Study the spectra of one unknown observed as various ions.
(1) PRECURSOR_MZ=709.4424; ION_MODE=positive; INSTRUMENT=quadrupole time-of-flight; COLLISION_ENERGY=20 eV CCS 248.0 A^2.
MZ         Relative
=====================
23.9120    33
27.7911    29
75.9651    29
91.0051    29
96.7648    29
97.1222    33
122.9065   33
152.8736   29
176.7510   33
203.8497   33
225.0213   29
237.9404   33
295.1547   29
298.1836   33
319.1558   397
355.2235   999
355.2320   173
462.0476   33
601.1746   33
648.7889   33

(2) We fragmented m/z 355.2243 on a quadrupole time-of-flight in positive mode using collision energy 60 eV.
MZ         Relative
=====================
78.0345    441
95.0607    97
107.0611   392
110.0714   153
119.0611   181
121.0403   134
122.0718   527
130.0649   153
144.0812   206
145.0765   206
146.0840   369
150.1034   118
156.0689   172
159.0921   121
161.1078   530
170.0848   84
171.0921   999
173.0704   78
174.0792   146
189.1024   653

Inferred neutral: 354.2176 from 709.4424 as [2M+H]+, 354.2170 from 355.2243 as [M+H]+
Formula	C19H26N6O
Fragments	from the [M+H]+ precursor, 189.1024 C11H13N2O+, 171.0921 C11H11N2+, 161.1078 C10H13N2+, 122.0718 C6H8N3+, 78.0345 C5H4N+
Smiles	CC1CN(c2ccccn2)CC1C(=O)NCc1nnc(C2CCC2)n1C
